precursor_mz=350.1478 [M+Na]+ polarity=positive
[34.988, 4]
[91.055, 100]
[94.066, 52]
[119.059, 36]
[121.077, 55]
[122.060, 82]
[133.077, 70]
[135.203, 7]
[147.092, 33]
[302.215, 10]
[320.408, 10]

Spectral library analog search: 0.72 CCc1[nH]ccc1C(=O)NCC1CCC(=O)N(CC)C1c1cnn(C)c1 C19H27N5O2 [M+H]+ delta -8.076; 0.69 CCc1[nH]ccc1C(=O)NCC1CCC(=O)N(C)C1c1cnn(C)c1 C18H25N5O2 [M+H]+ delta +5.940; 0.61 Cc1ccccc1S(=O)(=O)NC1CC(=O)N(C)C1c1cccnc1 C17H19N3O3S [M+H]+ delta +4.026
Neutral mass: 327.1583
Possible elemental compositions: C18H21N3O3 (+0.9 ppm), C14H25F3NO2P (+3.3 ppm), C13H22ClN7O (+3.5 ppm), C10H26ClN7OS (-6.8 ppm); 37 CHNOPSFCl formulas within 10 ppm
What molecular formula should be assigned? C18H21N3O3
Structure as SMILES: Cc1ccccc1C(=O)N1CCOC(C)C1c1nc(C2CC2)no1
Instrument: Bruker timsTOF Pro 2
Energy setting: 60 eV
CCS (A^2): 186.3
